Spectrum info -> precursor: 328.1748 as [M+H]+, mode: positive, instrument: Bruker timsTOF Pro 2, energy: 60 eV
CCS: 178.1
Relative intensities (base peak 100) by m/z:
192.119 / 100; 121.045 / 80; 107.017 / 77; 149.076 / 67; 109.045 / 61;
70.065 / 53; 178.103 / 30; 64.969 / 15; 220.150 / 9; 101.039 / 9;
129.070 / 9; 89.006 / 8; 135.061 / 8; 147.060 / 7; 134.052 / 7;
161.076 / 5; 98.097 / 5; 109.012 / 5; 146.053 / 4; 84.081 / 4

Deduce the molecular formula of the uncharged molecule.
C17H26FNO2S
Identify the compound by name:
4-(4-fluorophenyl)-1-[3-(propane-2-sulfonyl)propyl]piperidine
Give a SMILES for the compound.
CC(C)S(=O)(=O)CCCN1CCC(c2ccc(F)cc2)CC1
